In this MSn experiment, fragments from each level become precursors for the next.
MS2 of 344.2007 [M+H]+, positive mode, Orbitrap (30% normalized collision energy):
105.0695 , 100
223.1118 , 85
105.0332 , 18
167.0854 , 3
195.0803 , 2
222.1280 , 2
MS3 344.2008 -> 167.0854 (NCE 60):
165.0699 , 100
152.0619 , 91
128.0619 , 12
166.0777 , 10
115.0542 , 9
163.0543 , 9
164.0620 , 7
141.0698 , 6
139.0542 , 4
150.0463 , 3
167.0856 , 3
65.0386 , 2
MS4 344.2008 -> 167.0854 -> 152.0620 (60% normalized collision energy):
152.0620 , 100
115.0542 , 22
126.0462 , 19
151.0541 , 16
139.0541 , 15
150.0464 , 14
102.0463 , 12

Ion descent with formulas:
C24H26NO+ -(C11H15NO)-> C13H11+ -(CH3)-> C12H8+
- Molecular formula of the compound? C24H25NO
- Resolved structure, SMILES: CC(c1ccccc1)N1CCC1C(O)(c1ccccc1)c1ccccc1
